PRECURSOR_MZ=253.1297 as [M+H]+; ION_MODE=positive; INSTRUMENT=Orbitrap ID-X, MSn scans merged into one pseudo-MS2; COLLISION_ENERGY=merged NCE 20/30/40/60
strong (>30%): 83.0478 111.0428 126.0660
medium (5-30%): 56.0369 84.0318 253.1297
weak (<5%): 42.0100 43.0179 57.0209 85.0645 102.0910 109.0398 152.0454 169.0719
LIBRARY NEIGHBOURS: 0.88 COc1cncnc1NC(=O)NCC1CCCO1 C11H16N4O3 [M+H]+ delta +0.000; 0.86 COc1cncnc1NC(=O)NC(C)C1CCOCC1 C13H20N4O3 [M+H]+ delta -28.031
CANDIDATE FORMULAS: C11H16N4O3 (+0.7 ppm), C9H18F2N4S (+1.6 ppm), C11H24O2S2 (+2.6 ppm), C8H17FN4O4 (-3.8 ppm), C6H17ClN8O (+4.1 ppm)
FORMULA: C11H16N4O3
RDBE: 6
GROUPS: methoxy; urea; pyrimidine
SMILES: COc1cncnc1NC(=O)NC1(C)CCOC1
